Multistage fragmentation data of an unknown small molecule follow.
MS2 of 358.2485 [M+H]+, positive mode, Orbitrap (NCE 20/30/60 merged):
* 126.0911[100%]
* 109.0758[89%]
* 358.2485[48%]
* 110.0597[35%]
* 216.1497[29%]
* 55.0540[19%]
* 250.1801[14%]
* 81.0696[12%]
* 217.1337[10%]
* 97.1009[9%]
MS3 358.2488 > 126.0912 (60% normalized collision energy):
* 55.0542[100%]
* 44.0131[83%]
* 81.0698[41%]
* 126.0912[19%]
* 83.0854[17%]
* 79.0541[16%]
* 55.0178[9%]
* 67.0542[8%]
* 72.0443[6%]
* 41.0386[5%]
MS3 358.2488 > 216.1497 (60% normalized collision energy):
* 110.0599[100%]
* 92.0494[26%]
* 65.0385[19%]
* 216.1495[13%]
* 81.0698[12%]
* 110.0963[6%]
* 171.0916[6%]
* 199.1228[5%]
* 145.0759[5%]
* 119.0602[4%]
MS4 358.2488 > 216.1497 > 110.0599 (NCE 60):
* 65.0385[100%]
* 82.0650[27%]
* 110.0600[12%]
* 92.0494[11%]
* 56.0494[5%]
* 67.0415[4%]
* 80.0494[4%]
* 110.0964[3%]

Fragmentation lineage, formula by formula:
C21H32N3O2+ -(C14H20N2O)-> C7H12NO+
C21H32N3O2+ -(C8H14O2)-> C13H18N3+
Q: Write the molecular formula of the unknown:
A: C21H31N3O2
Q: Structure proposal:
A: O=C(CC1CCCCC1)NC1CCC(C(=O)NCc2ccccn2)CC1
